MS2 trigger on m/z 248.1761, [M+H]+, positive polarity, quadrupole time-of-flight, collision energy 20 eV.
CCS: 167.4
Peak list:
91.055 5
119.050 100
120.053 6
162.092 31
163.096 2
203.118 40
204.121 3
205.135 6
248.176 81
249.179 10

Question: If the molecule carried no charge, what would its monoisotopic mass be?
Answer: 247.1685
Question: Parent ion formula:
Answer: C14H22N3O+
Question: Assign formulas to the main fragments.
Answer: 205.135 C12H17N2O+, 203.118 C12H15N2O+, 162.092 C10H12NO+, 119.050 C8H7O+, 91.055 C7H7+
Question: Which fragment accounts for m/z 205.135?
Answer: C12H17N2O+
Question: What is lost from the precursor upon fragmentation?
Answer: C2H7N (dimethylamine or ethylamine) to 203.118
Question: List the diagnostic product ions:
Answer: 91.055 = benzyl/tropylium
Question: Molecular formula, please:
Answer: C14H21N3O
Question: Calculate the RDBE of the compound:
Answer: 6
Question: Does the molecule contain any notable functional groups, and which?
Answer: amide, primary amine, tertiary amine, benzene ring, pyrrolidine
Question: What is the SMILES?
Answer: C(c1cccc(C(=O)N2CCC(N)C2)c1)N(C)C
